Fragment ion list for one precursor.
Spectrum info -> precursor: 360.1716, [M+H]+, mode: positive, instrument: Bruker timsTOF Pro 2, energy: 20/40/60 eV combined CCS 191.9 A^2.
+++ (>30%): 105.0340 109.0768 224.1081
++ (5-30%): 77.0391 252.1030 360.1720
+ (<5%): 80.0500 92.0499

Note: [M+H]+ assumed; M = 360.1716 - 1.0073 = 359.1643 Da.
Elemental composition C22H21N3O2 (+2.6 ppm, RDBE 14), picked from 66 formulas within 10 ppm.
Top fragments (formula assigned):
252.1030 C16H14NO2+, loss of C6H8N2
224.1081 C15H14NO+, loss of C7H8N2O
109.0768 C6H9N2+, loss of C16H13NO2
105.0340 C7H5O+, loss of C15H17N3O; benzoyl
77.0391 C6H5+, loss of C16H17N3O2; phenyl
Each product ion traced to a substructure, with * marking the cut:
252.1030 *C(=O)C(Cc1ccccc1)NC(=O)c1ccccc1
224.1081 *C(Cc1ccccc1)NC(=O)c1ccccc1
109.0768 *NCc1cccnc1
105.0340 *C(=O)c1ccccc1
Assigned: 3-phenyl-2-(phenylformamido)-N-[(pyridin-3-yl)methyl]propanamide / C22H21N3O2 / O=C(NC(Cc1ccccc1)C(=O)NCc1cccnc1)c1ccccc1
